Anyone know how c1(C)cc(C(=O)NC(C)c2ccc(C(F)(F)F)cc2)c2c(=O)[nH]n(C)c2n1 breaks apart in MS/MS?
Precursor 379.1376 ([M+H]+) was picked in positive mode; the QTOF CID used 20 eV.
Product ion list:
207.088 100 C9H11N4O2+
379.139 30 C18H18F3N4O2+
173.058 8 C9H8F3+
190.063 5 C9H8N3O2+
189.078 3
